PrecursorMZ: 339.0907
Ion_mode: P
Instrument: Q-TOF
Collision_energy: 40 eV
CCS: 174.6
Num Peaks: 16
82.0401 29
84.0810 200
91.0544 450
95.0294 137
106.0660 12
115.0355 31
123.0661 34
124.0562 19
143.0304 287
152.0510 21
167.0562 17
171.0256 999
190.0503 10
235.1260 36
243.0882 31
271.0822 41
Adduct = [M+H]+
Neutral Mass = 338.0827
Formula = C14H12F2N4O4
Precursor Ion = C14H13F2N4O4+
Smiles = O=C(O)C1Cn2cnnc2CN1C(=O)c1cccc(OC(F)F)c1
Name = 7-[3-(difluoromethoxy)benzoyl]-5H,6H,7H,8H-[1,2,4]triazolo[4,3-a]pyrazine-6-carboxylic acid
